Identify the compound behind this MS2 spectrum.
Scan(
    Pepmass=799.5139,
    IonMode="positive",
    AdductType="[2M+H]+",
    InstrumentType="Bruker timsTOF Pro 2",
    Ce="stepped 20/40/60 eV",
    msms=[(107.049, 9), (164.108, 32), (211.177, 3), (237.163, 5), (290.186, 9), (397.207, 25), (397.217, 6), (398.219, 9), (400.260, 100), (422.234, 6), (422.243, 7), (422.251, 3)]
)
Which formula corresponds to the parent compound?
C23H33N3O3
What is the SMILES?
O=C(C1CCCCC1)N1CCC(NC(=O)N(Cc2cccc(O)c2)C2CC2)CC1
